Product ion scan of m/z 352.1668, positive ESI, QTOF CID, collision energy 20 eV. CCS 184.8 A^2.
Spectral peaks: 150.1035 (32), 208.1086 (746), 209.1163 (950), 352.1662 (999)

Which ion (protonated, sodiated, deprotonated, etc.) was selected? [M+H]+
Best-fit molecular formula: C20H21N3O3
Resolved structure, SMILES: COC(=O)C1CCc2nnc(C(C)Oc3ccc4ccccc4c3)n2C1
